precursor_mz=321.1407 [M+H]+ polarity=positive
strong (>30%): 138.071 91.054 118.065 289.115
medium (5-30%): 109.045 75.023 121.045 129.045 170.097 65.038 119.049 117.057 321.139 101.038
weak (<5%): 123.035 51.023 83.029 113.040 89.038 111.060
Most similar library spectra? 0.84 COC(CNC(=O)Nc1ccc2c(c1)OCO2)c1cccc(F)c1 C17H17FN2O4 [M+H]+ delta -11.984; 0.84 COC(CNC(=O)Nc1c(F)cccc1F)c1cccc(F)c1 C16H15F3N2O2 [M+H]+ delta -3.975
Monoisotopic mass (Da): 320.1336
Chemical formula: C17H18F2N2O2
What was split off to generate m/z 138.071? C9H10FNO2
Top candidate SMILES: COC(CNC(=O)NCc1ccc(F)cc1)c1cccc(F)c1
MS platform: Orbitrap ID-X, MSn scans merged into one pseudo-MS2
Energy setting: NCE 15/20/40/60 merged
